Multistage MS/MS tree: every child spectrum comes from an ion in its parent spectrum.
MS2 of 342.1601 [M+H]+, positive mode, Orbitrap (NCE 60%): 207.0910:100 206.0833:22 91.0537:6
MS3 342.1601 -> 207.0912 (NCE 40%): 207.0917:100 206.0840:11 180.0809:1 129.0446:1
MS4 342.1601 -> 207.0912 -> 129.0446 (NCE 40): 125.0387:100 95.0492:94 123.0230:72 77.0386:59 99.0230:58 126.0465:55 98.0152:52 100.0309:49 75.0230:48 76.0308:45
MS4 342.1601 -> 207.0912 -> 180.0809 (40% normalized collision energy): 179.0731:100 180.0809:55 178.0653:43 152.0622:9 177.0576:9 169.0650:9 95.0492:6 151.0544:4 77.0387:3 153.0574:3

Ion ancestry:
C22H20N3O+ -(C8H9NO)-> C14H11N2+ -(C6H6)-> C8H5N2+
C22H20N3O+ -(C8H9NO)-> C14H11N2+ -(CHN)-> C13H10N+
Formula: C22H19N3O
Smiles: O=C(Cc1ccccc1)NC(c1ccccc1)c1nc2ccccc2[nH]1
